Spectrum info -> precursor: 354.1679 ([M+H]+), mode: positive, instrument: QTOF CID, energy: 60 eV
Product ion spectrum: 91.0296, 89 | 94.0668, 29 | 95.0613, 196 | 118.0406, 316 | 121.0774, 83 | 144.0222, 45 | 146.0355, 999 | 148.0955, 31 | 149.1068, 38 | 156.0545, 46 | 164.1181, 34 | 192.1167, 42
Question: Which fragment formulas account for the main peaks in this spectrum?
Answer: 146.0355 C7H4N3O+, 118.0406 C6H4N3+, 95.0613 C5H7N2+
Question: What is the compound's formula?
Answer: C17H19N7O2
Question: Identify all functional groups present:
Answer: amide, piperidine, pyrazole, pyrimidine
Question: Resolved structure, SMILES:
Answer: Cn1cc(C2CCCCN2C(=O)c2ccnc3c(C(N)=O)cnn23)cn1
